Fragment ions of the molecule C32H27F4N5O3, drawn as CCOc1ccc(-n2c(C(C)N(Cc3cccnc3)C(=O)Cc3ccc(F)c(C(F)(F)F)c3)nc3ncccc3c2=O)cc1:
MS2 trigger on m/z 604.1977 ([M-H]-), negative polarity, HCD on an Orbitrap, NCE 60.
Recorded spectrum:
peak 92.0499 / 236 C6H6N-, peak 107.0370 / 429, peak 263.0685 / 332, peak 271.0493 / 143 C15H6F3N2-, peak 305.1030 / 329, peak 360.0385 / 999, peak 361.0466 / 309, peak 452.0887 / 220
